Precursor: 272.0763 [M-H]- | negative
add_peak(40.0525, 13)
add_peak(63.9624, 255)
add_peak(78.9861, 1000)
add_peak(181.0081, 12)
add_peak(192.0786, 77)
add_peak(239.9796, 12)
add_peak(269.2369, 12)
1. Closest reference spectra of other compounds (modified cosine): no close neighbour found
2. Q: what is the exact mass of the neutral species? 273.0835
3. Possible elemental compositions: C12H16FNO3S (+0.3 ppm), C10H10F3N5O (-0.6 ppm), C9H21Cl2N3S (+0.9 ppm), C9H17F2NO4S (-3.9 ppm), C8H16FNO8 (-8.9 ppm); 29 CHNOPSFCl formulas within 10 ppm
4. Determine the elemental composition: C12H16FNO3S
5. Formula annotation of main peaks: 78.9861 CH3O2S-, 63.9624 O2S-
6. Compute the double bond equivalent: 5
7. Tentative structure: Fc1cccc(C(=O)NCC(C)(C)S(C)(=O)=O)c1
8. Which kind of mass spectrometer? Bruker timsTOF Pro 2
9. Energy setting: 40 eV
10. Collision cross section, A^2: 169.5
